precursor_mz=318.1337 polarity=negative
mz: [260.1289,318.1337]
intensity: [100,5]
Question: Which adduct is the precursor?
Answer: [M-H]-
Question: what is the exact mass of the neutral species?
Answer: 319.1420
Question: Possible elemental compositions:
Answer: C12H22ClN5O3 (-0.4 ppm), C12H21F4NO4 (+1.0 ppm), C17H21NO5 (-3.1 ppm); 36 CHNOPSFCl formulas within 10 ppm
Question: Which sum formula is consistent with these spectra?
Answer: C17H21NO5
Question: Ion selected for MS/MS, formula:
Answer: C17H20NO5-
Question: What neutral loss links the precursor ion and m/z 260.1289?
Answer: C2H2O2
Question: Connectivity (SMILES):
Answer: c1(OCC(=O)O)ccc(C(=O)NC2(C)CCOC2C2CC2)cc1
Question: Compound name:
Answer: 2-{4-[(2-cyclopropyl-3-methyloxolan-3-yl)carbamoyl]phenoxy}acetic acid
Question: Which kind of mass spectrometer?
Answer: Bruker timsTOF Pro 2
Question: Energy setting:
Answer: 20 eV
Question: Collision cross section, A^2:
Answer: 201.0
